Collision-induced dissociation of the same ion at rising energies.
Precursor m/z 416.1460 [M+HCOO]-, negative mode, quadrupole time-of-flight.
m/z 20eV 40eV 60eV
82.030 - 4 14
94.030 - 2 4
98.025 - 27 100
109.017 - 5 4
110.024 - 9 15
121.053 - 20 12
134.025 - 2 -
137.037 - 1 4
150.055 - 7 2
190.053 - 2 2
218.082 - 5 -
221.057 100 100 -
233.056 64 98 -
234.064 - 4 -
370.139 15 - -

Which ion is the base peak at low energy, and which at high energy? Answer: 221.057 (C10H9N2O4-) and 98.025 (C4H4NO2-), respectively.
1. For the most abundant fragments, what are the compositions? 370.139 C19H20N3O5-, 233.056 C11H9N2O4-, 221.057 C10H9N2O4-, 121.053 C7H7NO-, 110.024 C5H4NO2-, 98.025 C4H4NO2-, 82.030 C4H4NO-
2. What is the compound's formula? C19H21N3O5
3. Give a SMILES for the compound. COc1ccc(C)cc1N1CC(C(=O)NCc2ccc(C(N)=O)o2)CC1=O
